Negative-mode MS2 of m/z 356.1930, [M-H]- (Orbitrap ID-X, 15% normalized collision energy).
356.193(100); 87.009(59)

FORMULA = C15H27N5O5
FRAGMENTS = 87.009 C3H3O3-
GROUPS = carboxylic acid, amide, guanidine, epoxide
SMILES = CC(C)CC(NC(=O)C1OC1C(=O)O)C(=O)NCCCCN=C(N)N
NAME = (2S,3S)-3-[[(2S)-1-(4-carbamimidamidobutylamino)-4-methyl-1-oxopentan-2-yl]carbamoyl]oxirane-2-carboxylic acid
